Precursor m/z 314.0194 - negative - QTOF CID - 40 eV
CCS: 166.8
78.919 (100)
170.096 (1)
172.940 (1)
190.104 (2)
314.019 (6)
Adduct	[M-H]-
Neutral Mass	315.0270
Formula	C13H15BrFNO2
Fragments	78.919 Br-
Smiles	O=C(O)C1CCCN(Cc2ccc(F)c(Br)c2)C1
Name	1-[(3-bromo-4-fluorophenyl)methyl]piperidine-3-carboxylic acid
